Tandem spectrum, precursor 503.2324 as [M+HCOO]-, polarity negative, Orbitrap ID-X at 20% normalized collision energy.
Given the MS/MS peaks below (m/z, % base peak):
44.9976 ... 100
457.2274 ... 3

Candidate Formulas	C24H34N4O3S (-2.1 ppm), C24H31FN4O4 (+2.8 ppm), C17H39N4O6PS (+3.1 ppm), C19H37F3N4OS2 (-4.1 ppm); 71 CHNOPSFCl formulas within 5 ppm
Formula	C24H34N4O3S
Groups	amide; sulfonamide; benzene ring; piperidine; pyrazole
Smiles	Cc1nn(-c2ccccc2)c(C)c1S(=O)(=O)N1CCC(C(=O)NC2CCCCCC2)CC1
